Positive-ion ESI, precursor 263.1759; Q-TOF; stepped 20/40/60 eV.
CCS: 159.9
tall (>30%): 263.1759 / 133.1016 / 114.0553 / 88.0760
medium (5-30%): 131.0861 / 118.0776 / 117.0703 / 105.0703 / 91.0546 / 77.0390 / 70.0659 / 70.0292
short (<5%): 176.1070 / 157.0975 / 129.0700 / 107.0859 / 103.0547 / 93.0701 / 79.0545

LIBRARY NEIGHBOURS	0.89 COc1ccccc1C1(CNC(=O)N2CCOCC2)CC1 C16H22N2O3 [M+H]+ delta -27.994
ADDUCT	[M+H]+
NEUTRAL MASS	262.1681
FORMULA	C15H22N2O2
FRAGMENTS	133.1016 C10H13+; 114.0553 C5H8NO2+; 105.0703 C8H9+; 88.0760 C4H10NO+; 70.0292 C3H4NO+
GROUPS	urea, benzene ring, morpholine
SMILES	Cc1ccc(CCNC(=O)N2CCOCC2)c(C)c1
